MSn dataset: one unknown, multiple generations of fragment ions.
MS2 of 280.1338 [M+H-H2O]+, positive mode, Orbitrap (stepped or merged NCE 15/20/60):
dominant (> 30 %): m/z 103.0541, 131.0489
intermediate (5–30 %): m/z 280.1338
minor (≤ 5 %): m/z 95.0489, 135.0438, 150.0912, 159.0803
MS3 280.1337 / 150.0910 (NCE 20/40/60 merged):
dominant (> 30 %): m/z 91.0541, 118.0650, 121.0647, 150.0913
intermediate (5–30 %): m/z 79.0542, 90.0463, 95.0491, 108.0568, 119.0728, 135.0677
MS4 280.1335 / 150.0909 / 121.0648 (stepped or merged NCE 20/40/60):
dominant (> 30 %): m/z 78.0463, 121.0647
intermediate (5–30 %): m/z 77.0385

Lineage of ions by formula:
C18H18NO2+, minus C9H6O gives C9H12NO+, minus CH3N gives C8H9O+
{"formula": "C18H19NO3", "class": "Cinnamic acids and derivatives / Cinnamic acid amides", "smiles": "OC(CNC(=O)C=Cc1ccccc1)c1ccc(OC)cc1", "name": "(-)-aegeline"}
